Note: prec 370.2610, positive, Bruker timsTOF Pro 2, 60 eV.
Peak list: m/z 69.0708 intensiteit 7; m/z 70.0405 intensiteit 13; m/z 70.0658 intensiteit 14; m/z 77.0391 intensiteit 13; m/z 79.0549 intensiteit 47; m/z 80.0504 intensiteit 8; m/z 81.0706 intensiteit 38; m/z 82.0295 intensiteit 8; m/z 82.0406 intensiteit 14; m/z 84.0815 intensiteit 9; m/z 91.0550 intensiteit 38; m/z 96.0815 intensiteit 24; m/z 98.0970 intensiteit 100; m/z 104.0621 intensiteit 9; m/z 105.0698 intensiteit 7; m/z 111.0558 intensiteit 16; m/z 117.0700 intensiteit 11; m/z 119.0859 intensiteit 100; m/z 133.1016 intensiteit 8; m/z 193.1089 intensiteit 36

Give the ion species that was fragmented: [M+H]+
Formula: C21H31N5O
Exam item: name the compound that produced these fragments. N-[2-(4-ethylphenyl)-2-methylpropyl]-3-[(1H-1,2,3-triazol-1-yl)methyl]piperidine-1-carboxamide
2D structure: CCc1ccc(C(C)(C)CNC(=O)N2CCCC(Cn3ccnn3)C2)cc1
